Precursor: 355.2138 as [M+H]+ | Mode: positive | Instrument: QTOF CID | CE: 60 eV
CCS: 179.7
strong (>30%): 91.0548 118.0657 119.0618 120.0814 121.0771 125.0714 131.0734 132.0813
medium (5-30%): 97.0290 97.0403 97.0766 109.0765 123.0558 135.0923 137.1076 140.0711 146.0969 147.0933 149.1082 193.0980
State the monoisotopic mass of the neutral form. 354.2056
PRECURSOR_FORMULA: C20H27N4O2+
Formula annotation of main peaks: 132.0813 C9H10N+; 131.0734 C9H9N+; 125.0714 C6H9N2O+; 121.0771 C7H9N2+; 119.0618 C7H7N2+
The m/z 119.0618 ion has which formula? C7H7N2+
Assign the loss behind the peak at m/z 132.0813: C11H17N3O2
Structurally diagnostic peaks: 91.0548 = benzyl/tropylium
Neutral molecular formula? C20H26N4O2
Ring/double-bond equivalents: 10
What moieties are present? amide; aniline nitrogen; benzene ring; imidazole
Output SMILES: CCn1ccnc1C1OCCC1C(=O)N1CCN(C)c2ccccc2C1
Q: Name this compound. 4-[(2R,3R)-2-(1-ethyl-1H-imidazol-2-yl)oxolane-3-carbonyl]-1-methyl-2,3,4,5-tetrahydro-1H-1,4-benzodiazepine
